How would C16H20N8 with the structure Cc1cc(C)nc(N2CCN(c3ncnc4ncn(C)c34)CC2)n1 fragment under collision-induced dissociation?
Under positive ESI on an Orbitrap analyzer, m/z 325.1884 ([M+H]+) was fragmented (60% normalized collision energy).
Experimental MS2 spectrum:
> 44.049 -> 8 <C2H6N+>
> 108.055 -> 9 <C5H6N3+>
> 125.071 -> 17
> 135.066 -> 10 <C6H7N4+>
> 149.082 -> 31
> 150.102 -> 29 <C8H12N3+>
> 176.093 -> 100 <C8H10N5+>
> 176.118 -> 100 <C10H14N3+>
